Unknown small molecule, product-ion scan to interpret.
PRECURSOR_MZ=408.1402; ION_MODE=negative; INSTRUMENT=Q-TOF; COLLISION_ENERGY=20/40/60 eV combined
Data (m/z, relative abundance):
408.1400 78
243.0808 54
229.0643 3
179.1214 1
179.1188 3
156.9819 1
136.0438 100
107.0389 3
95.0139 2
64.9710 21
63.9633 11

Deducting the [M-H]- adduct from the precursor gives 408.1402 + 1.0073 = 409.1475 Da.
At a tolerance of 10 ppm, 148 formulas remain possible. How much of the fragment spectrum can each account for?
C10H26F2N7O4PS +0.5 ppm, 100%
C19H24FN3O4S +0.8 ppm, 100%
C12H24FN9O2S2 -0.9 ppm, 98%
C14H27F4N3O2S2 -1.5 ppm, 96%
C16H25F2N3O5S -2.0 ppm, 100%
Fragment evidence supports C19H24FN3O4S and C16H25F2N3O5S equally; accepted formula C19H24FN3O4S at +0.8 ppm with RDBE 9.
Explained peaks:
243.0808 C10H15N2O3S-, loss of C9H8FNO
229.0643 C9H13N2O3S-, loss of C10H10FNO
136.0438 C4H10NO2S-, loss of C15H13FN2O2
64.9710 HO2S-, loss of C19H22FN3O2
63.9633 O2S-, loss of C19H23FN3O2
Cleaved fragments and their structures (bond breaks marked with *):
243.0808 *Cn1cc(S(=O)(=O)N(CC)CC)ccc1=O
229.0643 *n1cc(S(=O)(=O)N(CC)CC)ccc1=O
136.0438 *S(=O)(=O)N(CC)CC
Match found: C19H24FN3O4S / CCN(CC)S(=O)(=O)c1ccc(=O)n(CC(=O)NCCc2ccc(F)cc2)c1
